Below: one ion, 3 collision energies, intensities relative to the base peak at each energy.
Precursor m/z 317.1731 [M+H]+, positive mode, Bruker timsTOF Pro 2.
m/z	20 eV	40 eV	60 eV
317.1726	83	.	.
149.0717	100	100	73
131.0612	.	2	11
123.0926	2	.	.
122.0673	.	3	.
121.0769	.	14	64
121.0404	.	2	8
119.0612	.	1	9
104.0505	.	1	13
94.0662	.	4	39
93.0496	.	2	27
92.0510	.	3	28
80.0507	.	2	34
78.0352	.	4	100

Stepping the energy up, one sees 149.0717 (C8H9N2O+) lose its lead to 78.0352 (C5H4N+).
- Annotate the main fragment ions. 149.0717 C8H9N2O+; 131.0612 C8H7N2+; 121.0769 C7H9N2+; 104.0505 C7H6N+; 94.0662 C6H8N+; 92.0510 C6H6N+; 80.0507 C5H6N+; 78.0352 C5H4N+
- Formula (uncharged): C15H20N6O2
- Suggested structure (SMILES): CN(C)c1ncccc1C(=O)NCC1CCC(c2ncn[nH]2)O1
